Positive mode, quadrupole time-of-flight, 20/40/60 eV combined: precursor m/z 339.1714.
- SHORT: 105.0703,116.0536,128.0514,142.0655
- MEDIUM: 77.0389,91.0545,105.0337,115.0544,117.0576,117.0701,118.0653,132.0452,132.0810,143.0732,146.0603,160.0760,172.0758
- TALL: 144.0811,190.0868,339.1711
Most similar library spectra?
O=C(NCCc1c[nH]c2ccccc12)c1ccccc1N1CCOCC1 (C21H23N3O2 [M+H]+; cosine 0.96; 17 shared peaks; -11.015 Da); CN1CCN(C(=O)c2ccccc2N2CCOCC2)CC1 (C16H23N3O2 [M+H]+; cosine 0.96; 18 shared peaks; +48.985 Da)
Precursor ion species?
[M+H]+
Predicted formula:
C20H22N2O3
What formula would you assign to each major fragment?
190.0868 C11H12NO2+; 160.0760 C10H10NO+; 144.0811 C10H10N+
Substructure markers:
105.0337 = benzoyl; 91.0545 = benzyl/tropylium; 77.0389 = phenyl
Molecular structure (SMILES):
O=C(c1ccccc1N1CCOCC1)N1CCOc2ccccc2C1
Q: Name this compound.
4-[2-(morpholin-4-yl)benzoyl]-2,3,4,5-tetrahydro-1,4-benzoxazepine
